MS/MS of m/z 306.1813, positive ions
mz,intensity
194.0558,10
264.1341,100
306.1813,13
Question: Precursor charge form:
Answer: [M+H]+
Question: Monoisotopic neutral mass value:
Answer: 305.1739
Question: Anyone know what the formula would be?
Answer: C16H23N3O3
Question: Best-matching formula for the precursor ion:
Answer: C16H24N3O3+
Question: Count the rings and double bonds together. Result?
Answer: 7
Question: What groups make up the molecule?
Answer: pyridine, pyrimidine
Question: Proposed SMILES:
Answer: CCCOc1ccnc2c1c(=O)n(CCC(C)C)c(=O)n2C
Question: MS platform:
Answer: Orbitrap ID-X
Question: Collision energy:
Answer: NCE 20
